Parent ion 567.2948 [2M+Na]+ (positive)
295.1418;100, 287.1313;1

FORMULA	C16H20N2O2
FRAGMENTS	295.1418 C16H20N2NaO2+
INSTRUMENT	Bruker timsTOF Pro 2
COLLISION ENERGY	60 eV
CCS	242.1
